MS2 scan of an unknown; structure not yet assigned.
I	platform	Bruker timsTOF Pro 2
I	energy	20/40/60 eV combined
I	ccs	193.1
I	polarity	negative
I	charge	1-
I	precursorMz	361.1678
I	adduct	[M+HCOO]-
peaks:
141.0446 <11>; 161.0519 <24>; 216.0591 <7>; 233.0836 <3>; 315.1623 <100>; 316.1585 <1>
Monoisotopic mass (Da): 316.1699
Precursor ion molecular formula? C18H22FN4O3-
Which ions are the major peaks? 315.1623 C17H20FN4O-, 161.0519 C9H6FN2-, 141.0446 C9H5N2-
State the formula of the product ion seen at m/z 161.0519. C9H6FN2-
Neutral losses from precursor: CH2O2 (formic acid from the adduct) to 315.1623
Anyone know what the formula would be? C17H21FN4O
What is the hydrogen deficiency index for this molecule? 9
Anyone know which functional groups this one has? urea; benzene ring; pyrrolidine; imidazole; aryl fluoride
Give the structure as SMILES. CC1(C)CCCN1C(=O)NCc1ccc(-n2ccnc2)c(F)c1
